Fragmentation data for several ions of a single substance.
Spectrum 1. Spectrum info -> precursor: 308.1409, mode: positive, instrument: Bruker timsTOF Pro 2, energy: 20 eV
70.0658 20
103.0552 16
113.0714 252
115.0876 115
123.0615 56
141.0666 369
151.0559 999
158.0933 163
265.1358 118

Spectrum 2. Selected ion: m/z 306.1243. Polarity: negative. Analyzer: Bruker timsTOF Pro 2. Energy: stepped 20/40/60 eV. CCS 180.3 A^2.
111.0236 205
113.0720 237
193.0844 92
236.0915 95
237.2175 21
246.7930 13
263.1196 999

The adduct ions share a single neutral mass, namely 307.1336 from 308.1409 as [M+H]+; 307.1316 from 306.1243 as [M-H]-.
Question: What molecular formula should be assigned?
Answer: C15H18FN3O3
Question: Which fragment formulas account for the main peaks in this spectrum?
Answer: from the [M-H]- precursor, 263.1196 C14H16FN2O2-, 113.0720 C5H9N2O-, 111.0236 C9H3-
Question: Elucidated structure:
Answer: NC(=O)N1CCCC1C(=O)NC1CCOc2c(F)cccc21
